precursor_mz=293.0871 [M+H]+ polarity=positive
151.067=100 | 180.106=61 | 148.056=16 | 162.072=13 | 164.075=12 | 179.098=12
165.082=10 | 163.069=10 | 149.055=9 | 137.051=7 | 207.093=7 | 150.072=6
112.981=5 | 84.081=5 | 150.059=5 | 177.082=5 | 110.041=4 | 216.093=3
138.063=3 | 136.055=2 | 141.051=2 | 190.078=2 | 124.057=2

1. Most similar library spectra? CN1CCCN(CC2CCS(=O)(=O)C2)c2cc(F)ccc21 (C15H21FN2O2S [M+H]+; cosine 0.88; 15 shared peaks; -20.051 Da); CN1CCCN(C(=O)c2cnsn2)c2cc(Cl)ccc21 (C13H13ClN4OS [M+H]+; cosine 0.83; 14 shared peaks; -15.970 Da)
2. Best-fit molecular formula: C13H13FN4OS
3. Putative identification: 7-fluoro-1-methyl-5-(1,2,5-thiadiazole-3-carbonyl)-2,3,4,5-tetrahydro-1H-1,5-benzodiazepine
4. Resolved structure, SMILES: N1(C(=O)c2cnsn2)CCCN(C)c2ccc(F)cc21
5. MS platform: Bruker timsTOF Pro 2
6. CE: 40 eV
7. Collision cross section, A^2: 158.9
